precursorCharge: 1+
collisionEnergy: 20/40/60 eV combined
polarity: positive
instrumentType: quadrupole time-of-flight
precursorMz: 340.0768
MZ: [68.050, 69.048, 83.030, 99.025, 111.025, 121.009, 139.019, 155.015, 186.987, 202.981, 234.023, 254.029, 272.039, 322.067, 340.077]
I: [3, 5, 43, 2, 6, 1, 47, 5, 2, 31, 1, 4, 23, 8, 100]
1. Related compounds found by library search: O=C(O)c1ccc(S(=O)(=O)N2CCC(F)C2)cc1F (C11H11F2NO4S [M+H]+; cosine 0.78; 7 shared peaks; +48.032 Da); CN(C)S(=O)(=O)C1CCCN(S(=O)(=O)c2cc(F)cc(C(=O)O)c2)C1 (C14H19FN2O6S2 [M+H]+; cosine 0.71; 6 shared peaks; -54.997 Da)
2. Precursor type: [M+H]+
3. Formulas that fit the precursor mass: C16H18ClNO3S (-0.2 ppm), C8H13F4N3O7 (+1.7 ppm), C14H14FN3O4S (+1.8 ppm), C8H16F3N3O6S (-4.9 ppm); 92 CHNOPSFCl formulas within 10 ppm
4. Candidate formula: C14H14FN3O4S
5. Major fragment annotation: 322.067 C14H13FN3O3S+, 272.039 C11H11FNO4S+, 202.981 C7H4FO4S+, 139.019 C7H4FO2+, 111.025 C6H4FO+
6. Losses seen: H2O (water) to 322.067
7. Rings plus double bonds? 9
8. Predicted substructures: carboxylic acid, sulfonamide, benzene ring, pyrrolidine, pyrazole, aryl fluoride
9. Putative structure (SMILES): O=C(O)c1ccc(F)c(S(=O)(=O)N2CCC(n3cccn3)C2)c1
